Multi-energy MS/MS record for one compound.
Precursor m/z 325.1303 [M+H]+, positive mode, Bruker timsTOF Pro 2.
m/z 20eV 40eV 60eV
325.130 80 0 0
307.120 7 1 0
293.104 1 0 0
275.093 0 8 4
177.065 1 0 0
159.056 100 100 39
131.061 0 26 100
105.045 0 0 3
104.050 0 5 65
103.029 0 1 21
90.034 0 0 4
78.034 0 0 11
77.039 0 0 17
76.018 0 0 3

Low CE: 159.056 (C9H7N2O+) most intense. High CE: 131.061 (C8H7N2+) most intense.
fragments: 159.056 C9H7N2O+; 131.061 C8H7N2+; 104.050 C7H6N+; 103.029 C6H3N2+; 77.039 C6H5+
formula: C17H16N4O3
smiles: COC(=O)Nc1ccc(NC(=O)c2cn3c(C)cccc3n2)cc1
